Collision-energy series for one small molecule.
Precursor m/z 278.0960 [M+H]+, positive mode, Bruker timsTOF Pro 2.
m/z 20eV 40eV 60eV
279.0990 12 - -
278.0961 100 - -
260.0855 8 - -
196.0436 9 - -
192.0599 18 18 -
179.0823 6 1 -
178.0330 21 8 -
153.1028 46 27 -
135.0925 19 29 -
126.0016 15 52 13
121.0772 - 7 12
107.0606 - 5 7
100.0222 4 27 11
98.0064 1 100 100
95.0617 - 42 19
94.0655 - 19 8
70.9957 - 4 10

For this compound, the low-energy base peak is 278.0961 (C13H16N3O2S+) and the high-energy base peak is 98.0064 (C4H4NS+).
Question: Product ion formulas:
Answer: 192.0599 C9H10N3S+; 178.0330 C9H8NOS+; 153.1028 C8H13N2O+; 135.0925 C8H11N2+; 126.0016 C5H4NOS+; 121.0772 C7H9N2+; 100.0222 C4H6NS+; 98.0064 C4H4NS+
Question: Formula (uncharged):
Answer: C13H15N3O2S
Question: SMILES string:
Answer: Cn1cc(C2OCCC2C(=O)Nc2ccsc2)cn1
